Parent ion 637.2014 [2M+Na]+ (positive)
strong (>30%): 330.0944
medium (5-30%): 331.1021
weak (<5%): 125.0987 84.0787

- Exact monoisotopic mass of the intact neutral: 307.1054
- Which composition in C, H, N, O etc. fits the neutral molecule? C13H19F2NO3S
- Calc. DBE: 4
- Structure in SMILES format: CC(C)(C)C(CCO)NS(=O)(=O)c1ccc(F)c(F)c1
- Which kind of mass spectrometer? Bruker timsTOF Pro 2
- Collision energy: stepped 20/40/60 eV
- Collision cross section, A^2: 241.9
